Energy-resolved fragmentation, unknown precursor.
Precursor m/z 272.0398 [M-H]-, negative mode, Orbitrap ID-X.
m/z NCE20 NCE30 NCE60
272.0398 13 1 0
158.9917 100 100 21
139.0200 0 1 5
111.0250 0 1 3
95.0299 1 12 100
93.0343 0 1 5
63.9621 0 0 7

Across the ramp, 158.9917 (C6H4FO2S-) is the base peak at the low end and 95.0299 (C6H4F-) at the high end.
Label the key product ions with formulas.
158.9917 C6H4FO2S-; 95.0299 C6H4F-
Best-fit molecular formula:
C11H12FNO4S
Proposed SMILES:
O=C(O)C1CCCN1S(=O)(=O)c1ccc(F)cc1
